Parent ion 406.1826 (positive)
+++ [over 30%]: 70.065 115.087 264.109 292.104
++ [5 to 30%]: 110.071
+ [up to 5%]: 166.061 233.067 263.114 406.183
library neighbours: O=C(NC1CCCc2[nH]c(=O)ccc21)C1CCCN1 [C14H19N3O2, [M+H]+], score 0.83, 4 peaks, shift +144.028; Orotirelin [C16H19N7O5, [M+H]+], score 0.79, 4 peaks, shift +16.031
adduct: [M+H]+
formula: C17H23N7O5
diagnostic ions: 110.071 = histidine immonium, 70.065 = pyrrolinium (proline/pyrrolidine immonium)
class: Carboxylic acids and derivatives / Amino acids, peptides, and analogues
name: Taltirelin
smiles: CN1C(=O)CC(C(=O)NC(Cc2cnc[nH]2)C(=O)N2CCCC2C(N)=O)NC1=O
instrument: Orbitrap ID-X
collision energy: NCE 30%
